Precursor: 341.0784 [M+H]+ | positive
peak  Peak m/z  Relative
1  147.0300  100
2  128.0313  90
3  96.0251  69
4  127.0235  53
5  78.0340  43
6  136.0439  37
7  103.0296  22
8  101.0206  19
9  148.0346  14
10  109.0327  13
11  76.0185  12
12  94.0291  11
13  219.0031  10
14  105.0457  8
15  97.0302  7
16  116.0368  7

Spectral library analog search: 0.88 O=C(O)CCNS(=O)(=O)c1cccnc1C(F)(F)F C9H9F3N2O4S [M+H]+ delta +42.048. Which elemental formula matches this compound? C12H15F3N2O4S. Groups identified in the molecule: carboxylic acid, sulfonamide, pyridine, trifluoromethyl. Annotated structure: CCC(C)N(CC(=O)O)S(=O)(=O)c1cccnc1C(F)(F)F. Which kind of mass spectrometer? Bruker timsTOF Pro 2. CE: 60 eV. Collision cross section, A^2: 163.2.
